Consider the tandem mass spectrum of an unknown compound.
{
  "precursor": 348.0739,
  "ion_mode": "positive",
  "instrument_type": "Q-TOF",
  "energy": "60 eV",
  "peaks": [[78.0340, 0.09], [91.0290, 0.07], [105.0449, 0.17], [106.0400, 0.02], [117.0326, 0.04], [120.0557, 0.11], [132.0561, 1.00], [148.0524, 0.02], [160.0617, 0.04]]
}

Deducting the [M+H]+ adduct from the precursor gives 348.0739 - 1.0073 = 347.0666 Da.
10 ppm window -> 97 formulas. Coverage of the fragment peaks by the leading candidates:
C14H10FN5O5 +0.1 ppm, 100%
C12H12F3N5O2S +0.7 ppm, 100%
C17H9N5O4 +3.4 ppm, 100%
Candidates C12H12F3N5O2S and C17H9N5O4 share identical fragment coverage; final call C12H12F3N5O2S (+0.7 ppm, RDBE 8).
Main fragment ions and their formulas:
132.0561 C7H6N3+, loss of C5H7F3N2O2S
120.0557 C6H6N3+, loss of C6H7F3N2O2S
Formula C12H12F3N5O2S - structure Cn1ncc2cc(S(=O)(=O)N(CCC#N)CC(F)(F)F)cnc21.
